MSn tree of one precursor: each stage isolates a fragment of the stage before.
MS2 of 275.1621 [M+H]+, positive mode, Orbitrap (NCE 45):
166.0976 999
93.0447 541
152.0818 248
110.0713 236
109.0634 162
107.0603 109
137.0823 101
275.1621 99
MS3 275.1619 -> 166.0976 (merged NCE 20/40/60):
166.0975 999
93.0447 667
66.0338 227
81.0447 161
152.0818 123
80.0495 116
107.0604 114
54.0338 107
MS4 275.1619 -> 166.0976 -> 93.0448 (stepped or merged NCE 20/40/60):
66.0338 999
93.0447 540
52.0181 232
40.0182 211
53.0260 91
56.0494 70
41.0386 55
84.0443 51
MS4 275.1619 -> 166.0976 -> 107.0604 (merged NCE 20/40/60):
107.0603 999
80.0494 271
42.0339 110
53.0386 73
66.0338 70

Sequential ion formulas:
C13H19N6O+ -(C5H7N3)-> C8H12N3O+ -(C3H7NO)-> C5H5N2+
C13H19N6O+ -(C5H7N3)-> C8H12N3O+ -(C2H5NO)-> C6H7N2+
Determine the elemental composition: C13H18N6O. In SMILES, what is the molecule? COCc1nc(C)cc(N2CC(c3n[nH]c(C)n3)C2)n1.
